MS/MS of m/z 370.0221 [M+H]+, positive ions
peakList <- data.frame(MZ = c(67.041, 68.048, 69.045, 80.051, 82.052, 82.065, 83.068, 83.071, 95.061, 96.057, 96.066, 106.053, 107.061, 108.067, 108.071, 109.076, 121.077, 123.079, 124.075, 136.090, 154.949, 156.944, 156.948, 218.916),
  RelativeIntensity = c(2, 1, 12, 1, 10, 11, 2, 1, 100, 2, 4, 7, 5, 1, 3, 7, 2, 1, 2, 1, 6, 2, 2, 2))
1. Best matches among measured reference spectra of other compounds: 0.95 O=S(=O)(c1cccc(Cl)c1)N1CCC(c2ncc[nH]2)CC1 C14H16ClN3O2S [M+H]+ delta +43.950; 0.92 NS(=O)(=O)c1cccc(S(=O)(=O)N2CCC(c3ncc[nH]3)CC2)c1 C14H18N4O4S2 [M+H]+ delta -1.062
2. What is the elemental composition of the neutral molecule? C14H16BrN3O2S
3. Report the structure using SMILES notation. O=S(=O)(c1ccc(Br)cc1)N1CCC(c2ncc[nH]2)CC1
4. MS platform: Bruker timsTOF Pro 2
5. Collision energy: 60 eV
6. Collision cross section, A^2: 174.7
